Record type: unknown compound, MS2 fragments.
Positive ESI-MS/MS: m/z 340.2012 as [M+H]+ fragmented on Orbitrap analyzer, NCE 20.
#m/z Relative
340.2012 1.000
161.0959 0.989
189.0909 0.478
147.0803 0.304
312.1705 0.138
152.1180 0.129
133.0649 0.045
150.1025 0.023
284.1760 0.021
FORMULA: C20H25N3O2
GROUPS: amide, methoxy, benzene ring, pyrrolidine, pyrazole
SMILES: COc1ccc(C2(C(=O)N3CCC(c4cnn(C)c4)C3)CCC2)cc1
